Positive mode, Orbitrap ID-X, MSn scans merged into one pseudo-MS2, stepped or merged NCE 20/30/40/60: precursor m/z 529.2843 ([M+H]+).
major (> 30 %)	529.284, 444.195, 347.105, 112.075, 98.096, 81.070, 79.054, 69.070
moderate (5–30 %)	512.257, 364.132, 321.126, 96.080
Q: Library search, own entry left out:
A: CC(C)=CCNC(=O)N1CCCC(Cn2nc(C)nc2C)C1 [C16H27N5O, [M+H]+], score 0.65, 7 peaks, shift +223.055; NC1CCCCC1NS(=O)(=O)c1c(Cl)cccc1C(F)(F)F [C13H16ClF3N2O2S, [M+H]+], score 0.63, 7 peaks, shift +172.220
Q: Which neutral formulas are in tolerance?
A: C29H33FN8O (+1.7 ppm), C18H41FN10O3S2 (-3.5 ppm), C22H42F2N4O6S (-4.3 ppm), C26H39F3N4O2S (+4.6 ppm); 124 CHNOPSFCl formulas within 5 ppm
Q: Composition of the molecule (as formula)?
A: C29H33FN8O
Q: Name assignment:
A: Purfalcamine
Q: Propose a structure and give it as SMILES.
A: NC1CCC(Nc2nc(Nc3ccc(C(=O)N4CCCCC4)cc3)c3ncn(-c4cccc(F)c4)c3n2)CC1
